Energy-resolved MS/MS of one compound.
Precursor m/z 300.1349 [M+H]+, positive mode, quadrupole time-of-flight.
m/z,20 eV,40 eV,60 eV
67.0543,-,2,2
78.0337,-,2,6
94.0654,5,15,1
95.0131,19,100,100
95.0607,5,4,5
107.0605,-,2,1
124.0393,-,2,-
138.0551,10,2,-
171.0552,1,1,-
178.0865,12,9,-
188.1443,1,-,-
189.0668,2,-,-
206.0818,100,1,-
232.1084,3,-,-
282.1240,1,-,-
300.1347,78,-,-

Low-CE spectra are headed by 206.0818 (C11H12NO3+); high-CE spectra are headed by 95.0131 (C5H3O2+).
Fragments: 206.0818 C11H12NO3+; 178.0865 C10H12NO2+; 95.0131 C5H3O2+; 94.0654 C6H8N+
Formula: C16H17N3O3
Smiles: C(=O)(Nc1ccccn1)C1CCCN(C(=O)c2ccco2)C1
